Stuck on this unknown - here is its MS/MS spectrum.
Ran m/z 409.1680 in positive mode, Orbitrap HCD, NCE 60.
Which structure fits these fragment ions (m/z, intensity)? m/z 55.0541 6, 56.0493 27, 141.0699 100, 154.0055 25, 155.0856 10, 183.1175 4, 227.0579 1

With [M+H]+ as the ion type, we get M = 409.1680 - 1.0073 = 408.1607.
Of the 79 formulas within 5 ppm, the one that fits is C24H25ClN2O2 (+0.7 ppm, RDBE 13).
The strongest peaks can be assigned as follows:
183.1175 C14H15+, loss of C10H11ClN2O2
154.0055 C7H5ClNO+, loss of C17H21NO
141.0699 C11H9+, loss of C13H17ClN2O2
56.0493 C3H6N+, loss of C21H20ClNO2
55.0541 C4H7+, loss of C20H19ClN2O2
Substructure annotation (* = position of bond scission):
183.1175 *C(C)(C)Cc1ccc2ccccc2c1
154.0055 *Oc1cccc(Cl)c1C#N
141.0699 *Cc1ccc2ccccc2c1
56.0493 *NC(*)(C)C
Annotation: CC(C)(Cc1ccc2ccccc2c1)NCC(O)COc1cccc(Cl)c1C#N, C24H25ClN2O2
